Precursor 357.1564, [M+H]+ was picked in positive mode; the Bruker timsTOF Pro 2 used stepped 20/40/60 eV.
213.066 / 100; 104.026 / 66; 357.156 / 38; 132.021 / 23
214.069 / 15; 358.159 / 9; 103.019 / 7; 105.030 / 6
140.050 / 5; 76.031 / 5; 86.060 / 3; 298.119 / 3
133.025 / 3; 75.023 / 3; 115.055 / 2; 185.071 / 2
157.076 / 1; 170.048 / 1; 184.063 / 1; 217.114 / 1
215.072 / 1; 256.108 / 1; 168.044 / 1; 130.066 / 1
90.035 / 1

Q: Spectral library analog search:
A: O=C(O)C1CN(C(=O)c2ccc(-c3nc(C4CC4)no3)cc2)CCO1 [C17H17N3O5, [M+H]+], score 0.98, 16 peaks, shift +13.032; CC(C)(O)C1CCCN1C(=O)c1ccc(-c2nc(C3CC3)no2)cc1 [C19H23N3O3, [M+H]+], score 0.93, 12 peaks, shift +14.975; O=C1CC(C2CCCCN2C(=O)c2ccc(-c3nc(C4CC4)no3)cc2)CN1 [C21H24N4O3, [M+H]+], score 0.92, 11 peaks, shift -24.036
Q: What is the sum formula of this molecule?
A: C18H20N4O4
Q: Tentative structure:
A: CNC(=O)C1CN(C(=O)c2ccc(-c3nc(C4CC4)no3)cc2)CCO1
